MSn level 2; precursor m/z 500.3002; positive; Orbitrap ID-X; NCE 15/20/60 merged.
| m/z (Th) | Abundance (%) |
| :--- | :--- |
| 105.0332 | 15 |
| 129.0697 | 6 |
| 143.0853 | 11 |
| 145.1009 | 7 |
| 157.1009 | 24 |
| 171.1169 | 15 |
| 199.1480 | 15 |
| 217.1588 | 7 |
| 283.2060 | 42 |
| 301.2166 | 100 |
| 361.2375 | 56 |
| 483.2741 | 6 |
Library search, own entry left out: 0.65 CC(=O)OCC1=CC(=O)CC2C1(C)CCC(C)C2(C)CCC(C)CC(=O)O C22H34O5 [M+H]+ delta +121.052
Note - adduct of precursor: [M+NH4]+
Neutral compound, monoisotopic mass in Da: 482.2668
Which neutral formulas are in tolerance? C29H38O6 (-1.0 ppm), C22H35FN6O5 (+2.2 ppm), C16H36FN10O4P (+4.4 ppm); 71 CHNOPSFCl formulas within 5 ppm
Determine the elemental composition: C29H38O6
Which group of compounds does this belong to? Diterpenoids
Functional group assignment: ester; ketone; alcohol; benzene ring
Putative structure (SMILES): C1C(=O)CC2(C)C(C(OC(=O)c3ccccc3)C(OC(C)=O)C3CC(O)C4(C)CCC32C4)C1(C)C
